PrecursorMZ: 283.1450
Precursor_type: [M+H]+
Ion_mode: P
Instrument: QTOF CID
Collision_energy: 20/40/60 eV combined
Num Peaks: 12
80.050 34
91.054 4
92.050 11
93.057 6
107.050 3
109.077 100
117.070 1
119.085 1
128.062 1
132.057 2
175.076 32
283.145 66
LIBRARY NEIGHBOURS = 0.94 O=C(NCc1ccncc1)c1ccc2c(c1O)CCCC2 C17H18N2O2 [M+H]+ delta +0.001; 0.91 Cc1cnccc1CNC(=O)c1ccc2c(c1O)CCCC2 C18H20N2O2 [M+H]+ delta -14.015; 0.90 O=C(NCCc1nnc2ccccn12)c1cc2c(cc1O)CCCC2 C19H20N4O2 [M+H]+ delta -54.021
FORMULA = C17H18N2O2
PRECURSOR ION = C17H19N2O2+
FRAGMENTS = 175.076 C11H11O2+, 109.077 C6H9N2+, 80.050 C5H6N+
GROUPS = amide, phenol, benzene ring, pyridine
NAME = 1-hydroxy-N-[(pyridin-3-yl)methyl]-5,6,7,8-tetrahydronaphthalene-2-carboxamide
SMILES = O=C(NCc1cccnc1)c1ccc2c(c1O)CCCC2
